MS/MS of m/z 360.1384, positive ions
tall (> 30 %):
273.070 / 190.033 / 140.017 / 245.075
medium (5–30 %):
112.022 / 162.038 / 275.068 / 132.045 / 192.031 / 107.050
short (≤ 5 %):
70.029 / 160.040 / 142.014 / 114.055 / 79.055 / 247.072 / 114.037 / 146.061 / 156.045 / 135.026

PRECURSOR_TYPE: [M+H]+. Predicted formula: C18H21N3O3S. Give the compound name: 2-ethyl-N-[4-methyl-3-(morpholine-4-carbonyl)phenyl]-1,3-thiazole-5-carboxamide. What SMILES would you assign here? N1(C(=O)c2cc(NC(=O)c3cnc(CC)s3)ccc2C)CCOCC1. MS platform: Bruker timsTOF Pro 2. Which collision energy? 40 eV. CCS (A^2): 188.8.
